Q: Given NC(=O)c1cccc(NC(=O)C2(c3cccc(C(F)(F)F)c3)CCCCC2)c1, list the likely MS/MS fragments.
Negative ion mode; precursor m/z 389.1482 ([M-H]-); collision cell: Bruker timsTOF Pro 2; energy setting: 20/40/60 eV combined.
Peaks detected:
161.036 [41]; 207.100 [8]; 225.090 [18]; 227.106 [62]; 389.149 [100]
